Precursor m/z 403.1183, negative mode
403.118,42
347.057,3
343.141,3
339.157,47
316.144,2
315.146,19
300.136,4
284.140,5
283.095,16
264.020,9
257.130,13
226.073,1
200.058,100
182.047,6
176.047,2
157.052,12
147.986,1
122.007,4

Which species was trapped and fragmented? [M-H]-. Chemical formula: C17H20N6O4S. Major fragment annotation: 347.057 C13H11N6O4S-; 339.157 C17H19N6O2-; 283.095 C13H11N6O2-; 264.020 C9H6N5O3S-; 257.130 C15H17N2O2-; 200.058 C9H6N5O-; 182.047 C9H4N5-; 157.052 C8H5N4-. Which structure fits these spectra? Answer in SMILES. c12cc(C(=O)NC3CC(=O)N(C(C)(C)C)C3)ccc1-n1ncnc1NS2(=O)=O. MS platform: Bruker timsTOF Pro 2. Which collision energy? 40 eV. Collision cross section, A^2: 202.3.
